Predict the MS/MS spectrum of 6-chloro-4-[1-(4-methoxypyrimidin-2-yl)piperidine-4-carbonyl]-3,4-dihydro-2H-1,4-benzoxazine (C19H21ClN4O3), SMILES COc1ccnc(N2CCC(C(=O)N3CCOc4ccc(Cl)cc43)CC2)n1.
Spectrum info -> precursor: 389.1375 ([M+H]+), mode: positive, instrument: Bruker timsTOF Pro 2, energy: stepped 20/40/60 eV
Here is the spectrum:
mz Int. label
109.040 143 C5H5N2O+
138.067 441
164.083 195
176.083 37
190.099 43
191.105 25
192.114 502
220.109 526 C11H14N3O2+
389.138 999 C19H22ClN4O3+
Ion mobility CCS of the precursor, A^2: 192.6
